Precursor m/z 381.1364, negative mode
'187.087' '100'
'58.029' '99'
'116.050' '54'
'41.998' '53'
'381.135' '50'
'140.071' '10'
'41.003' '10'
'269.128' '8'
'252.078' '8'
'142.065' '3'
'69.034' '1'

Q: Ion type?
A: [M-H]-
Q: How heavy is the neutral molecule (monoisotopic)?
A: 382.1448
Q: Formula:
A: C22H23ClN2O2
Q: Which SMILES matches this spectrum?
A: c1[nH]c2ccccc2c1CCC(=O)N1CCC(O)(c2ccc(Cl)cc2)CC1
Q: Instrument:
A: Orbitrap ID-X, MSn scans merged into one pseudo-MS2
Q: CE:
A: stepped or merged NCE 20/30/40/60
